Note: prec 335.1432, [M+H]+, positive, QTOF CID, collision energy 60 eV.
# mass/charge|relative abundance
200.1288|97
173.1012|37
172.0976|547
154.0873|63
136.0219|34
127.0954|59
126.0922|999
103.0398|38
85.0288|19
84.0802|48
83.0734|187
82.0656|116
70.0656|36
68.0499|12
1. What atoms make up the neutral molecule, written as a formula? C17H22N2O3S
2. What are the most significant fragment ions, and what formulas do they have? 200.1288 C10H18NO3+; 172.0976 C8H14NO3+; 126.0922 C7H12NO+; 83.0734 C5H9N+; 82.0656 C5H8N+
3. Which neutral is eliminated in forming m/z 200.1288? C7H5NS
4. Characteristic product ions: 70.0656 = pyrrolinium (proline/pyrrolidine immonium)
5. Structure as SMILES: CCOC(=O)C(C)(O)CN1CCCC1c1nc2ccccc2s1
6. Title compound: ethyl 3-[2-(1,3-benzothiazol-2-yl)pyrrolidin-1-yl]-2-hydroxy-2-methylpropanoate
